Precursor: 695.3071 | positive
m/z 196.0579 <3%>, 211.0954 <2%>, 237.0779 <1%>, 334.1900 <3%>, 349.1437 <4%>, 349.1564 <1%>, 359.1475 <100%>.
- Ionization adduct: [2M+Na]+
- Uncharged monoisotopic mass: 336.1586
- MolecularFormula: C19H20N4O2
- Which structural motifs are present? amide, methoxy, benzene ring
- Compound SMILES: CCn1cnnc1-c1ccccc1NC(=O)Cc1ccccc1OC
- Instrument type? Bruker timsTOF Pro 2
- Which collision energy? 20/40/60 eV combined
- CCS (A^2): 256.6
